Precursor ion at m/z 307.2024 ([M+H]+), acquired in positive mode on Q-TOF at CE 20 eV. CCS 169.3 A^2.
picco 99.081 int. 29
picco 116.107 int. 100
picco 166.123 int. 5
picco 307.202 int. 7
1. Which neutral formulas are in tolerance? C17H26N2O3 (+2.6 ppm), C16H31ClO3 (-3.4 ppm), C15H23FN6 (-5.6 ppm), C12H24F2N6O (-9.3 ppm); 14 CHNOPSFCl formulas within 10 ppm
2. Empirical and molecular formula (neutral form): C17H26N2O3
3. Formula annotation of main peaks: 166.123 C10H16NO+, 116.107 C6H14NO+, 99.081 C6H11O+
4. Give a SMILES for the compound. COc1ccc(CCCNC(=O)NC(C)C2CCCO2)cc1
